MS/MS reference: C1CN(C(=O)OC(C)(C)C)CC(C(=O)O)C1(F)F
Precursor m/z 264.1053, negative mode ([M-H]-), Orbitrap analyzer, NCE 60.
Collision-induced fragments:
Peak m/z       Intensity (%)  assignment
============================================
80.0504        100            C5H6N-
144.0467       17             C6H7FNO2-
62.9886        16
41.9982        10             CNO-
106.0299       10             C6H4NO-
98.0408        9              C5H5FN-
57.0342        5              C3H5O-
73.0655        3              C4H9O-
